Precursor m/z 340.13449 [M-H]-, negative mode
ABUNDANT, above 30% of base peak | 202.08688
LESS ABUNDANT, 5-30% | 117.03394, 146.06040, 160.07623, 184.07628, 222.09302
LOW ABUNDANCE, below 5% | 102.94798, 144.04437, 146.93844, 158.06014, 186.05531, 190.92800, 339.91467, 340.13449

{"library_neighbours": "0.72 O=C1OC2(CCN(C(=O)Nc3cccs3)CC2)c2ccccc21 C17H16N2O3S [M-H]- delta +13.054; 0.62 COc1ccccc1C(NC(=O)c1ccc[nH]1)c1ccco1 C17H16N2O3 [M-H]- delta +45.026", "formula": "C20H20FNO3", "fragments": "202.08688 C12H12NO2-; 146.06040 C9H8NO-; 117.03394 C8H5O-", "smiles": "CC(O)(CNC(=O)CCc1ccccc1F)c1cc2ccccc2o1", "instrument": "Orbitrap ID-X", "collision_energy": "NCE 15/20/60 merged"}
